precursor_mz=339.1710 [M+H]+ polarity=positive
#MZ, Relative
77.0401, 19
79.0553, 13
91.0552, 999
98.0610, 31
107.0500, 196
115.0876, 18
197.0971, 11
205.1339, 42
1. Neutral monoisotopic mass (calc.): 338.1630
2. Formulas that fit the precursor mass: C20H22N2O3 (+2.0 ppm), C19H27ClO3 (-3.4 ppm), C18H19FN6 (-5.3 ppm), C15H31ClN2S2 (+5.9 ppm); 46 CHNOPSFCl formulas within 10 ppm
3. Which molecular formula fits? C20H22N2O3
4. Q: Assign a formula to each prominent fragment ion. 205.1339 C12H17N2O+; 107.0500 C7H7O+; 91.0552 C7H7+
5. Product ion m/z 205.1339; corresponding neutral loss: C8H6O2
6. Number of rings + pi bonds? 11
7. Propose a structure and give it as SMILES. O=C(Cc1ccccc1O)NCC1CC(=O)N(Cc2ccccc2)C1
8. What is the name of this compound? N-[(1-benzyl-5-oxopyrrolidin-3-yl)methyl]-2-(2-hydroxyphenyl)acetamide
9. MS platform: Bruker timsTOF Pro 2
10. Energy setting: 40 eV
11. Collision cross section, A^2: 176.2
